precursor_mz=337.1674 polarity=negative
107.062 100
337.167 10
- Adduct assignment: [M-H]-
- Suggest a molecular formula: C19H22N4O2
- Propose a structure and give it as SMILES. c1cncc(C)c1NC(=O)NCc1ccc(CN2CCCC2=O)cc1
- Instrument: Bruker timsTOF Pro 2
- CE: stepped 20/40/60 eV
- CCS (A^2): 200.5
